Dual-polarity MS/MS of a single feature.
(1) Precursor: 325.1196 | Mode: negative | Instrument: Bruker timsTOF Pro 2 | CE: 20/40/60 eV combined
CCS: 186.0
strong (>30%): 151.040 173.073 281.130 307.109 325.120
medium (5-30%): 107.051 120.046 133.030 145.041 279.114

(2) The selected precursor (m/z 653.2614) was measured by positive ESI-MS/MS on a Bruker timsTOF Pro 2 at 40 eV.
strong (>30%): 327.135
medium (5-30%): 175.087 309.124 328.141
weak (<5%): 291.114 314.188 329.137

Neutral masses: 326.1269 from 325.1196 as [M-H]-, 326.1271 from 653.2614 as [2M+H]+.
Q: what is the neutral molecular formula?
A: C18H18N2O4
Q: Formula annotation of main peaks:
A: from the [2M+H]+ precursor, 327.135 C18H19N2O4+; 309.124 C18H17N2O3+; 291.114 C18H15N2O2+; 175.087 C10H11N2O+
Q: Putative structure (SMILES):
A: O=C(O)C1CC=CCC1C(=O)Nc1ccc2oc(C3CC3)nc2c1
Q: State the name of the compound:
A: 6-[(2-cyclopropyl-1,3-benzoxazol-5-yl)carbamoyl]cyclohex-3-ene-1-carboxylic acid
